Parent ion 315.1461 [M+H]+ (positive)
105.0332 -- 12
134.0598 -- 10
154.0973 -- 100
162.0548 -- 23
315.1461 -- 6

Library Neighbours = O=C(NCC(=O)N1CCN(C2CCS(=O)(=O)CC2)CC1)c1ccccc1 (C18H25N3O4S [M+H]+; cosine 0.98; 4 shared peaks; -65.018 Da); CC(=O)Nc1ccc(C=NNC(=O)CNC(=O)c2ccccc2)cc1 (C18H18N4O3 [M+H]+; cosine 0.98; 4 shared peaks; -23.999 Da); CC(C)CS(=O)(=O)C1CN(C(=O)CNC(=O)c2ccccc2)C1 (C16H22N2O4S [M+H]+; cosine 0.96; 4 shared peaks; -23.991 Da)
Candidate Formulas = C9H24ClN6O2P (+0.4 ppm), C14H23N2O4P (-2.3 ppm), C16H18N4O3 (+3.0 ppm), C14H15FN8 (-4.9 ppm), C13H22ClF3N2O (+4.9 ppm); 19 CHNOPSFCl formulas within 5 ppm
Formula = C16H18N4O3
Fragments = 162.0548 C9H8NO2+, 154.0973 C7H12N3O+, 105.0332 C7H5O+
Smiles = O=C(CNC(=O)c1ccccc1)Nc1cnn(C2CCOC2)c1
Instrument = Orbitrap ID-X
Collision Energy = 20% (normalized)
